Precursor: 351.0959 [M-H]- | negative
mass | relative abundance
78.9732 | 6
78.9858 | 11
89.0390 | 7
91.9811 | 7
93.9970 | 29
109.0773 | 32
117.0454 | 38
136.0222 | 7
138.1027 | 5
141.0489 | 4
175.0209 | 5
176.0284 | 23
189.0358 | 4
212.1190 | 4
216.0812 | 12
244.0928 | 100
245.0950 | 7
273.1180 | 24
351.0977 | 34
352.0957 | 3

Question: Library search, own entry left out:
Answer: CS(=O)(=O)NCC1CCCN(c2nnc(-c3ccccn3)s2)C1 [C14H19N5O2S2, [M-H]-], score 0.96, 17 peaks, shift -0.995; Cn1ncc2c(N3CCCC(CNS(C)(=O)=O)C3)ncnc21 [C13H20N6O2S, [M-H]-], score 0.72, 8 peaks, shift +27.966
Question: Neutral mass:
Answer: 352.1028
Question: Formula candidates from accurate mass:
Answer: C15H20N4O2S2 (+1.2 ppm), C12H18F6N2OS (-3.5 ppm), C9H23Cl2FN6OS (+4.7 ppm); 109 CHNOPSFCl formulas within 10 ppm
Question: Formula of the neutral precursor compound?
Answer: C15H20N4O2S2
Question: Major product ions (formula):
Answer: 273.1180 C14H17N4S-, 244.0928 C13H14N3S-, 176.0284 C8H6N3S-, 109.0773 C6H9N2-, 93.9970 CH4NO2S-
Question: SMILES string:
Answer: CS(=O)(=O)NCC1CCCN(c2nnc(-c3ccccc3)s2)C1
Question: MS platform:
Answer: Bruker timsTOF Pro 2
Question: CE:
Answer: 40 eV
Question: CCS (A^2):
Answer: 190.9
